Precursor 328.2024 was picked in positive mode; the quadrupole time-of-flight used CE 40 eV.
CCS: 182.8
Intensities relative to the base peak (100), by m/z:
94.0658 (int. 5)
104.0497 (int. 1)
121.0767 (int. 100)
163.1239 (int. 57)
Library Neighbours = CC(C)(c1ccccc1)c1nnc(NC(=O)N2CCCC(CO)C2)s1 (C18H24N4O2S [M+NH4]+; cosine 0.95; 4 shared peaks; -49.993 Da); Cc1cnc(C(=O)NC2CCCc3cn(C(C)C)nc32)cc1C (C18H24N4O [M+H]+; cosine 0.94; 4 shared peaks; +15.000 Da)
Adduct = [M+H]+
Formula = C19H25N3O2
Name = 2-(4-methoxyphenyl)-N-[2-(propan-2-yl)-4,5,6,7-tetrahydro-2H-indazol-7-yl]acetamide
Smiles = C1(NC(=O)Cc2ccc(OC)cc2)CCCc2cn(C(C)C)nc21
